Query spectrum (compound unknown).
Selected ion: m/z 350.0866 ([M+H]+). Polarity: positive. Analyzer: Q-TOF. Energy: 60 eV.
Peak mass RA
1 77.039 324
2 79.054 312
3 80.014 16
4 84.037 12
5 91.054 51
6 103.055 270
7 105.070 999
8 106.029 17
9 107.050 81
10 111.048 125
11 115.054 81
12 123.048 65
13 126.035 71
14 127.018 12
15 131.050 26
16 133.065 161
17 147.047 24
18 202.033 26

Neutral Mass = 349.0784
Precursor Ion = C17H17FNO4S+
Fragments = 133.065 C9H9O+, 115.054 C9H7+, 107.050 C7H7O+, 105.070 C8H9+, 103.055 C8H7+, 91.054 C7H7+, 79.054 C6H7+, 77.039 C6H5+
Diagnostic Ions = 91.054 = benzyl/tropylium, 77.039 = phenyl
Formula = C17H16FNO4S
Rdbe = 10
Groups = amide, benzene ring, aryl fluoride
Smiles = CS(=O)(=O)c1ccc(NC(=O)C2COc3ccccc3C2)cc1F
